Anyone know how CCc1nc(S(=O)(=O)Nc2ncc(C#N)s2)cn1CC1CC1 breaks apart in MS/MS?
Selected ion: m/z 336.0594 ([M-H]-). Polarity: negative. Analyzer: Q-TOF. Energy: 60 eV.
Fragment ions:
mass,Abundance
90.0099,100
95.9784,35
121.9816,3
122.9895,58
CCS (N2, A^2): 249.6
